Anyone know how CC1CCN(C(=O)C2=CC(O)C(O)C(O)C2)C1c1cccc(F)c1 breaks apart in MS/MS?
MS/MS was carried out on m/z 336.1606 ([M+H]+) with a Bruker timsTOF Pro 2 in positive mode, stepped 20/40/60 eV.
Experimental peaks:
s (> 30 %):
336.161 [C18H23FNO4+] 318.151 [C18H21FNO3+]
m (5–30 %):
163.093 [C11H12F+] 121.029 135.061 [C9H8F+] 109.045 [C7H6F+] 139.040 300.140 [C18H19FNO2+] 178.103 [C11H13FN+] 83.050 [C5H7O+] 206.099 [C12H13FNO+] 123.061 [C8H8F+] 272.145 [C17H19FNO+] 111.044 [C6H7O2+] 180.121 [C11H15FN+] 93.034
